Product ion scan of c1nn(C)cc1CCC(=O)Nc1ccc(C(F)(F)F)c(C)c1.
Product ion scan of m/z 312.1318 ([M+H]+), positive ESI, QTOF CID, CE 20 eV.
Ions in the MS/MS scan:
95.0609|43 C5H7N2+ / 137.0716|3 C7H9N2O+ / 156.0623|72 C8H8F2N+ / 292.1258|72 C15H16F2N3O+ / 312.1322|100 C15H17F3N3O+
